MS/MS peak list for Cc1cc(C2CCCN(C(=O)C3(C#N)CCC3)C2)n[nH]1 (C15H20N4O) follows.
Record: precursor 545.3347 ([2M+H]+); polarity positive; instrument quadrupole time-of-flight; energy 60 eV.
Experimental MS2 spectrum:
{273.172,100 [C15H21N4O+] 149.107,91 [C9H13N2+] 245.141,21 [C13H17N4O+] 137.109,16 [C8H13N2+] 137.072,10 [C7H9N2O+]}
CCS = 233.4
